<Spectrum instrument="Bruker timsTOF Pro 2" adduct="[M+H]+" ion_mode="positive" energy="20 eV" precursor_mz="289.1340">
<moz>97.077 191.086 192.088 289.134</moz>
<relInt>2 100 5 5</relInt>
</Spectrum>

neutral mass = 288.1256
formula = C11H20N4O3S
rdbe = 4
smiles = CCc1nc(CN2CCN(S(=O)(=O)CC)CC2)no1
